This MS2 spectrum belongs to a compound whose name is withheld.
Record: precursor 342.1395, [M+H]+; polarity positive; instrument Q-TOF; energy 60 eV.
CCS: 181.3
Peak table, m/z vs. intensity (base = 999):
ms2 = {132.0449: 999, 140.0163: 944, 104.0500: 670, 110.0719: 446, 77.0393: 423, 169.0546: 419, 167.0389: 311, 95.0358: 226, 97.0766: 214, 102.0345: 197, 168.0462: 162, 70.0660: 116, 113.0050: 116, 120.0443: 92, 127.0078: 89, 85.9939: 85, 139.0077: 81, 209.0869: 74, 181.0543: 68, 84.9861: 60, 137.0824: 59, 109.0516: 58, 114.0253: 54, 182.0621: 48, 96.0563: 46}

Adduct [M+H]+ -> M = 342.1395 - 1.0073 = 341.1322 Da
Taking C17H19N5OS from the 55 candidates at 10 ppm (+3.5 ppm error, RDBE 11).
Product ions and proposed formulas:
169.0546 C6H9N4S+, loss of C11H11NO
132.0449 C8H6NO+, loss of C9H14N4S
110.0719 C5H8N3+, loss of C12H12N2OS
104.0500 C7H6N+, loss of C10H14N4OS
77.0393 C6H5+, loss of C11H15N5OS; phenyl
Fragment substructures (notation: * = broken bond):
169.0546 *Sc1nnc(N2CCCC2)n1*
132.0449 *Cc1nc2ccccc2o1
110.0719 *c1nnc(*)n1C1CC1
Match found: C17H19N5OS / c1ccc2oc(CSc3nnc(N4CCCC4)n3C3CC3)nc2c1
